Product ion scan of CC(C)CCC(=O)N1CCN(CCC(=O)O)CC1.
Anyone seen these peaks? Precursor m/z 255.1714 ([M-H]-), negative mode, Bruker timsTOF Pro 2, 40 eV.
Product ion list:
97.0653/5 C6H9O-
114.0919/8 C6H12NO-
128.1081/100 C7H14NO-
181.1352/12 C10H17N2O-
183.1513/7 C10H19N2O-
Ion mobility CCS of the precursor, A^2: 174.6
